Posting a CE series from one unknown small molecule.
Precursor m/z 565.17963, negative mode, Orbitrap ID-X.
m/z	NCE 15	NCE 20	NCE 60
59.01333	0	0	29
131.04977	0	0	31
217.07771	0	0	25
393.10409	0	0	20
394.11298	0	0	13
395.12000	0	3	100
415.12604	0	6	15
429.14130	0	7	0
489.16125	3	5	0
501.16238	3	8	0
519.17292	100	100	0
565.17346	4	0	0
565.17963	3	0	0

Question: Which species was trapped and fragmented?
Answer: [M+HCOO]-
Question: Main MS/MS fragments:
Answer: 519.17292 C26H26F3N2O6-; 217.07771 C12H10FN2O-; 131.04977 C9H7O-; 59.01333 C2H3O2-
Question: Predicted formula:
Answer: C26H27F3N2O6
Question: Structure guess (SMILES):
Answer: C1(F)(F)Oc2ccc(C3(C(=O)Nc4cc5cc(C(C)(C)CO)n(CC(O)CO)c5cc4F)CC3)cc2O1
Question: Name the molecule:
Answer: Tezacaftor
